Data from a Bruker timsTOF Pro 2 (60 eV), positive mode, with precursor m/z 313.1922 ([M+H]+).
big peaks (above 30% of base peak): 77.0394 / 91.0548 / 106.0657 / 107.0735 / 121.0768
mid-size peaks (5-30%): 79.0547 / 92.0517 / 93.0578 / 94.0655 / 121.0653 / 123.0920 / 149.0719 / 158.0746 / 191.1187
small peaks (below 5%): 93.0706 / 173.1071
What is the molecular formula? C19H24N2O2. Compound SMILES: COc1ccccc1CC(C)CC(=O)NCc1ccc(C)nc1.
